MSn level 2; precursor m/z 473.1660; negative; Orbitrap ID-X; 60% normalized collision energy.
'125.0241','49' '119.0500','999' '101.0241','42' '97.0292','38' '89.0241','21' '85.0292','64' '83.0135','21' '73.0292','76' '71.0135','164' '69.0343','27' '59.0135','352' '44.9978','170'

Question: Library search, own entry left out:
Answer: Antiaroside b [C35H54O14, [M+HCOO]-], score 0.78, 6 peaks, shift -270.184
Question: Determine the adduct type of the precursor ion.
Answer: [M+HCOO]-
Question: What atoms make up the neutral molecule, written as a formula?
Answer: C20H28O10
Question: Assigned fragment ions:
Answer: 119.0500 C8H7O-, 59.0135 C2H3O2-, 44.9978 CHO2-
Question: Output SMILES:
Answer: C=Cc1ccc(OC2OC(COC3OC(C)C(O)C(O)C3O)C(O)C(O)C2O)cc1
Question: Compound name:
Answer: beta-D-Glucopyranoside, 4-ethenylphenyl 6-O-(6-deoxy-alpha-L-mannopyranosyl)-
